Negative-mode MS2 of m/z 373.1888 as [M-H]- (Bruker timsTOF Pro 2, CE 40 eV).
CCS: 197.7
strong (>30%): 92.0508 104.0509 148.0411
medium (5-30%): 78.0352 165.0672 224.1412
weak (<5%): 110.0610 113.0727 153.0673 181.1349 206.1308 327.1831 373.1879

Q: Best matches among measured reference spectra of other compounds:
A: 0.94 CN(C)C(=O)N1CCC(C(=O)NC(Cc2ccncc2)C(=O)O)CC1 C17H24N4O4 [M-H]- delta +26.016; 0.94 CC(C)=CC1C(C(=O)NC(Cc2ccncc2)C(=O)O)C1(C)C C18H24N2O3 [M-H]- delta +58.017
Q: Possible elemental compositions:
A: C10H28FN8O4P (+1.5 ppm), C19H26N4O4 (+1.8 ppm), C14H26F4N4O3 (+5.3 ppm), C11H27FN6O7 (+9.5 ppm); 62 CHNOPSFCl formulas within 10 ppm
Q: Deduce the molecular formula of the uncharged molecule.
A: C19H26N4O4
Q: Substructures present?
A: carboxylic acid, amide, urea, pyridine, piperidine, pyrrolidine
Q: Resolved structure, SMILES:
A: O=C(N1CCCC1)N1CCC(C(=O)NC(Cc2ccncc2)C(=O)O)CC1
